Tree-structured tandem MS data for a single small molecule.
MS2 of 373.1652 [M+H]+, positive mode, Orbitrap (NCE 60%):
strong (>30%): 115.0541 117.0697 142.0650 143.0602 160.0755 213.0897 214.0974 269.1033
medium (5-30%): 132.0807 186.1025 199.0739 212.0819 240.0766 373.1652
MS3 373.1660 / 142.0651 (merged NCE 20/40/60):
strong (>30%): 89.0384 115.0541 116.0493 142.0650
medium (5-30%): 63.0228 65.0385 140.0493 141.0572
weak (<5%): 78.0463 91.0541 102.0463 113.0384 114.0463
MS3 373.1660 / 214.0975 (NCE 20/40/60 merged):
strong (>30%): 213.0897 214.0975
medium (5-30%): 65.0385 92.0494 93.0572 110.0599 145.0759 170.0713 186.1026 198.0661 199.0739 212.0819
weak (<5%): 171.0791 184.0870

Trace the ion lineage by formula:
C22H21N4O2+, minus C12H13N3O2 gives C10H8N+
C22H21N4O2+, minus C10H9NO gives C12H12N3O+
- Top-ranked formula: C22H20N4O2
- Connectivity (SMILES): Cc1ccc2nc3c(cc(C(=O)N4CCc5ccccc5C4)n3C)c(=O)n2c1
